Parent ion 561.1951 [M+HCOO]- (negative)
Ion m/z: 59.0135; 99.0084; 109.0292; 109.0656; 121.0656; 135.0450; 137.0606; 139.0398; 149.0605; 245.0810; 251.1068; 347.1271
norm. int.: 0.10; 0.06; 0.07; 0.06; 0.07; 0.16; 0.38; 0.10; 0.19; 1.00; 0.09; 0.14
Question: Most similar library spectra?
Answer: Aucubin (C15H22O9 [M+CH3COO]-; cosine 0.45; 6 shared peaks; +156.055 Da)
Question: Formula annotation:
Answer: C27H32O10
Question: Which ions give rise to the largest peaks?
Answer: 347.1271 C22H19O4-; 245.0810 C14H13O4-; 149.0605 C9H9O2-; 137.0606 C8H9O2-; 135.0450 C8H7O2-
Question: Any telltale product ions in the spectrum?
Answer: 59.0135 = acetate or sugar cross-ring ion
Question: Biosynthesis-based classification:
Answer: Terpenoids / Triterpenoids
Question: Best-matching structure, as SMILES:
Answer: COC(=O)C(O)C1C2(C)CC3(O)C(C(=O)C2O)C24OC25CC(=O)OC(c2ccoc2)C5(C)CCC4C13C
Question: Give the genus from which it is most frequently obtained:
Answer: Khaya
Question: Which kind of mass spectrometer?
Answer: Orbitrap ID-X
Question: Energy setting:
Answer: NCE 60
